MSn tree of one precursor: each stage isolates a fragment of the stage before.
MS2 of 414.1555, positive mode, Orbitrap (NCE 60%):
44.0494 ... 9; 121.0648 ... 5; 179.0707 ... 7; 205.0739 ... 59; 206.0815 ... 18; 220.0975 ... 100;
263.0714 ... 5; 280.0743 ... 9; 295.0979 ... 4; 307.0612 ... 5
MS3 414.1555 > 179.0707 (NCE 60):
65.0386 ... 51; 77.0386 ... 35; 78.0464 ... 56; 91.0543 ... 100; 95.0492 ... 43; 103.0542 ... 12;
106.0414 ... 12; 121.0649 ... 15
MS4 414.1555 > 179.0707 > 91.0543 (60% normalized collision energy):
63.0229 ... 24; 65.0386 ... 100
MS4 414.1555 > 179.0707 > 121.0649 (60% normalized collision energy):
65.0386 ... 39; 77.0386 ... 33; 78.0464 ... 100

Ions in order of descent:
C22H24NO7+ -(C12H13NO4)-> C10H11O3+ -(C3H4O3)-> C7H7+
C22H24NO7+ -(C12H13NO4)-> C10H11O3+ -(C2H2O2)-> C8H9O+
{"adduct": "[M+H]+", "formula": "C22H23NO7", "smiles": "c1cc(OC)c(OC)c2c1C(C1c3c(cc4c(c3OC)OCO4)CCN1C)OC2=O", "name": "noscapine"}
